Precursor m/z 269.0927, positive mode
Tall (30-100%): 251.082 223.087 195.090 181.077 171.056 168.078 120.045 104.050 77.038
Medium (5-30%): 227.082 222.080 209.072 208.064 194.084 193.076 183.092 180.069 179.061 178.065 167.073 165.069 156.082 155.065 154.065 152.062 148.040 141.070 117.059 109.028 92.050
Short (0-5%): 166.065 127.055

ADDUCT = [M+H]+
NEUTRAL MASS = 268.0848
FORMULA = C15H12N2O3
SMILES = Cc1ccc(-c2nn(-c3ccccc3)cc2C(=O)O)o1
INSTRUMENT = Bruker timsTOF Pro 2
COLLISION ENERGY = 40 eV
CCS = 160.4
